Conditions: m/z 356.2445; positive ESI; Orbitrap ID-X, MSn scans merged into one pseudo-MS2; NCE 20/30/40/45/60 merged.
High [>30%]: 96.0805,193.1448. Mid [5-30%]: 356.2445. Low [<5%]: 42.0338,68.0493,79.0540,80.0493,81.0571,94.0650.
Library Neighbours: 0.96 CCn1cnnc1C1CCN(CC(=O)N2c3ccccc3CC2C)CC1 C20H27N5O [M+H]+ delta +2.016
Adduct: [M+H]+
Neutral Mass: 355.2372
Candidate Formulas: C20H29N5O (0.0 ppm), C16H34FNO6 (+0.6 ppm), C15H29F4N5 (+3.7 ppm), C17H35F2NO2S (+4.4 ppm), C18H34N3O2P (-4.6 ppm); 10 CHNOPSFCl formulas within 5 ppm
Formula: C20H29N5O
Fragments: 193.1448 C10H17N4+; 96.0805 C6H10N+; 94.0650 C6H8N+
Smiles: CCn1cnnc1C1CCN(CC(=O)N(c2ccccc2)C(C)C)CC1
